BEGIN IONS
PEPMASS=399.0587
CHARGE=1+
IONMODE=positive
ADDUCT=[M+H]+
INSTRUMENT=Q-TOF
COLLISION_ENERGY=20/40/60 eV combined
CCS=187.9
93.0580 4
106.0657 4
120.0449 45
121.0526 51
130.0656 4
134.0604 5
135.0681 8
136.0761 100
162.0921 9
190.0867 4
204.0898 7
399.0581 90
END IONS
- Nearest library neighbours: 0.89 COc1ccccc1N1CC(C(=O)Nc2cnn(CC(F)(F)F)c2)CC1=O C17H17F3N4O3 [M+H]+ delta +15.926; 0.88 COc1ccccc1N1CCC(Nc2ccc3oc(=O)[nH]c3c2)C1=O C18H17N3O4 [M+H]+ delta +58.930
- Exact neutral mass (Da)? 398.0503
- Formula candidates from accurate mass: C13H15ClF3N4O3P (-2.0 ppm), C10H18F3N2O7PS (-2.6 ppm), C17H16ClFN2O4S (+2.7 ppm); 248 CHNOPSFCl formulas within 10 ppm
- Which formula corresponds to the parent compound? C17H16ClFN2O4S
- Connectivity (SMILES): COc1ccccc1N1CCC(NS(=O)(=O)c2cc(Cl)ccc2F)C1=O
